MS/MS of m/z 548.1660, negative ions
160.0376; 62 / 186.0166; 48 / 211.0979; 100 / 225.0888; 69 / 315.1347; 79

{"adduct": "[M+HCOO]-", "neutral_mass": "503.1681", "formula": "C26H20F3N7O", "smiles": "Cc1ccc(C(=O)Nc2cccc(C(F)(F)F)c2)cc1Nc1nc(-c2cccnc2)nc2nn(C)cc12", "name": "NVP-BHG712 isomer", "instrument": "Orbitrap ID-X", "collision_energy": "60% (normalized)"}
